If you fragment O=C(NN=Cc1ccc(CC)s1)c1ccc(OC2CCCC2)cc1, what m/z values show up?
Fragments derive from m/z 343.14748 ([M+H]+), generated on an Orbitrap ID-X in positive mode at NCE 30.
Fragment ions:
strong (>30%): 121.02827 138.03705 275.08478 343.14667
medium (5-30%): 189.09087 155.06352 181.04288 163.05009
